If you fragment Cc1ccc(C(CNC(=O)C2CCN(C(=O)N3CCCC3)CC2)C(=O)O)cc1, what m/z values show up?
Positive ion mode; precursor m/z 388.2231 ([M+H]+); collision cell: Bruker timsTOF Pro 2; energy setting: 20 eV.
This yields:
388.224 (999), 273.160 (508), 163.076 (386), 317.150 (123), 289.156 (116), 209.129 (105), 145.065 (86), 370.213 (82)
